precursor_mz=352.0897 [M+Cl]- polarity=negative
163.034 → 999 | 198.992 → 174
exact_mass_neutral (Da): 317.1198. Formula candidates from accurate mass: C14H13F2N7 (+0.8 ppm), C16H19N3O2S (+1.6 ppm), C13H20FN3O3S (-2.0 ppm); 23 CHNOPSFCl formulas within 5 ppm. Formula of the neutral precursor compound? C16H19N3O2S. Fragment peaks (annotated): 163.034 C8H7N2S-. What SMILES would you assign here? O=C(C)N1CCC(C(=O)Nc2nc3c(C)cccc3s2)CC1. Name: 1-acetyl-N-(4-methyl-1,3-benzothiazol-2-yl)piperidine-4-carboxamide. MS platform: Orbitrap ID-X. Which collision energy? NCE 60.
